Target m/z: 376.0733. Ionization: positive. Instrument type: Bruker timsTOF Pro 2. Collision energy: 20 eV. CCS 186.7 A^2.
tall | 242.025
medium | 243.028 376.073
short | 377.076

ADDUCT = [M+H]+
FORMULA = C18H12F3N3OS
SMILES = Cc1ccn(Cc2csc(-c3ccc(C(F)(F)F)cc3)n2)c(=O)c1C#N
